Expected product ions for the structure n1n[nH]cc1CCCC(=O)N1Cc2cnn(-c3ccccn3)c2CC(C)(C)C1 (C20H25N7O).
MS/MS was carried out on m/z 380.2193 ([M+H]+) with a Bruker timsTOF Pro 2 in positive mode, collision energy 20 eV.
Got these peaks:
110.0603 (2), 138.0669 (14), 172.0877 (20), 226.1353 (4), 241.1453 (7), 243.1613 (100), 352.2138 (20), 380.2200 (88)
Collision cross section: 192.1
